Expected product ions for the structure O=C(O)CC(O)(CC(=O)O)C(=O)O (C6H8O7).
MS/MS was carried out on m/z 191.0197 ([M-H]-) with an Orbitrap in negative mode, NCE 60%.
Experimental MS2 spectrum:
>30%	41.003 [C2HO-] / 57.034 [C3H5O-] / 67.018 [C4H3O-] / 85.029 [C4H5O2-] / 87.008 [C3H3O3-] / 111.008 [C5H3O3-]
5-30%	43.018 [C2H3O-] / 44.998 [CHO2-] / 59.013 [C2H3O2-]
